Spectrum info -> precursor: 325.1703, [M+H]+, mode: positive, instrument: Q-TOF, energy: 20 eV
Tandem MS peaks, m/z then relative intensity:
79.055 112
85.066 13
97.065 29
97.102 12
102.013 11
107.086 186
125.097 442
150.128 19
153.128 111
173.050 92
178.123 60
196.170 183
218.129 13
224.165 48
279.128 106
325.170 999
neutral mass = 324.1620
precursor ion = C15H25N4O2S+
fragments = 279.128 C13H19N4OS+, 196.170 C12H22NO+, 178.123 C11H16NO+, 173.050 C5H9N4OS+, 153.128 C10H17O+, 125.097 C8H13O+, 107.086 C8H11+, 79.055 C6H7+
neutral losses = C2H6O (ethanol) to 279.128
formula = C15H24N4O2S
rdbe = 6
groups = amide, tertiary amine
smiles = CCOC1CC(N(C)CC(=O)Nc2nncs2)C12CCCC2
